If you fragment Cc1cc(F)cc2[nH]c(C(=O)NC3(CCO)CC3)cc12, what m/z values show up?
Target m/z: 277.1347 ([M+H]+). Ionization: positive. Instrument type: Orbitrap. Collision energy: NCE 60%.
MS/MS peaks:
over 30%: 84.0805, 121.0446, 148.0555, 176.0506 | 5 to 30%: 42.0338, 72.0806, 102.0911, 163.0427
